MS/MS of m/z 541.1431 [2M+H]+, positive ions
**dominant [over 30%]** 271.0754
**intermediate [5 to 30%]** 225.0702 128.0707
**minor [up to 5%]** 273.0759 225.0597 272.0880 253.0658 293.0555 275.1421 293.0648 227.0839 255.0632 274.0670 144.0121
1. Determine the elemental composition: C11H14N2O4S
2. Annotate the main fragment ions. 128.0707 C6H10NO2+
3. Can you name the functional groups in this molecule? carboxylic acid; sulfonamide; pyridine; piperidine
4. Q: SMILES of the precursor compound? O=C(O)C1CCCN(S(=O)(=O)c2cccnc2)C1
5. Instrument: Bruker timsTOF Pro 2
6. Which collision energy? 40 eV
7. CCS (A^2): 213.5
